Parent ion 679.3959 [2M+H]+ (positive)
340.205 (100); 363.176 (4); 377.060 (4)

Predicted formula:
C20H25N3O2
Instrument:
Bruker timsTOF Pro 2
Which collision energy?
20/40 eV combined
CCS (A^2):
255.0
